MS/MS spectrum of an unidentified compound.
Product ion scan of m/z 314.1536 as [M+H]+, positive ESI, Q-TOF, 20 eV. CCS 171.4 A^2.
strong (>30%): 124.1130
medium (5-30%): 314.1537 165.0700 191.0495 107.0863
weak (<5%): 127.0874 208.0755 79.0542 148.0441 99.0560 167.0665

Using [M+H]+, the arithmetic 314.1536 - 1.0073 gives 313.1463 Da for M.
Mass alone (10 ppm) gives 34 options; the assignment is C14H23N3O3S, error +1.0 ppm, RDBE 5.
Product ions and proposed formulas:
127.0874 C6H11N2O+, loss of C8H13NO2S
124.1130 C8H14N+, loss of C6H10N2O3S
107.0863 C8H11+, loss of C6H13N3O3S
Substructure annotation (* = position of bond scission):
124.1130 *NC1C2C3CCC(C3)C12
107.0863 *C1C2C3CCC(C3)C12
Spectrum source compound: O=C(NCCN1CCCS1(=O)=O)NC1C2C3CCC(C3)C12, C14H23N3O3S.
